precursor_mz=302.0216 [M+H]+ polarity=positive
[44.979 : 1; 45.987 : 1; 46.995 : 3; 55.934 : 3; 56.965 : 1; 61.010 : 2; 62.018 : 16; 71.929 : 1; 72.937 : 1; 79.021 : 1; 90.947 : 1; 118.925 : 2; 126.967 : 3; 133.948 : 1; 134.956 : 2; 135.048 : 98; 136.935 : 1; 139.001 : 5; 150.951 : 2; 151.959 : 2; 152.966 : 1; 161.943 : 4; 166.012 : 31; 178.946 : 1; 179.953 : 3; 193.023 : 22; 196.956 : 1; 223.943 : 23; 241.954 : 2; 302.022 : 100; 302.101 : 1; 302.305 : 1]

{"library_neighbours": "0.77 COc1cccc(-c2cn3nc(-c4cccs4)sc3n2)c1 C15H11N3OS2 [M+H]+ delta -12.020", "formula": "C14H8FN3S2", "groups": "benzene ring, thiophene, imidazole, aryl fluoride", "smiles": "n12cc(-c3ccc(F)cc3)nc1sc(-c1cccs1)n2", "instrument": "Orbitrap ID-X", "collision_energy": "merged NCE 20/45/60"}
